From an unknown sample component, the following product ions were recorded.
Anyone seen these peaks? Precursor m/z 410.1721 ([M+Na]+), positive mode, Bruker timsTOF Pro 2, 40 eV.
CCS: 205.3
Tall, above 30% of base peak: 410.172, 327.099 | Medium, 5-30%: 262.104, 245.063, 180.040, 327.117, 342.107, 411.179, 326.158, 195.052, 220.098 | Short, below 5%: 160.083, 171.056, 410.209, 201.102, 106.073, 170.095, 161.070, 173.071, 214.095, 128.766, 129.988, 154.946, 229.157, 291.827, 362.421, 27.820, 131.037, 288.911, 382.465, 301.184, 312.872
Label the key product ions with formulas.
342.107 C15H18ClN5NaO+; 327.099 C15H17ClN4NaO+; 180.040 C10H7NNaO+; 170.095 C12H12N+; 160.083 C7H11N3Na+
Formula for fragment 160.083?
C7H11N3Na+
MolecularFormula:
C20H26ClN5O
Rings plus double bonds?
10
Detected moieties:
amide; secondary amine; benzene ring; piperidine; aryl chloride
Structural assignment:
O=C(c1cn(C2CCNCC2)nn1)N(Cc1ccccc1Cl)C1CCCC1
Name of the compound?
N-[(2-chlorophenyl)methyl]-N-cyclopentyl-1-(piperidin-4-yl)-1H-1,2,3-triazole-4-carboxamide
